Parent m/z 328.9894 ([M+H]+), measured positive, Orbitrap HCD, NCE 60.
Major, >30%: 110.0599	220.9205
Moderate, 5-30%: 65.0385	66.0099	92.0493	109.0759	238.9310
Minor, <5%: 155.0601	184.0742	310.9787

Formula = C10H9IN4O
Smiles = O=C(NCc1ccccn1)c1[nH]ncc1I
Name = 4-iodo-N-(2-pyridinylmethyl)-1H-pyrazole-3-carboxamide
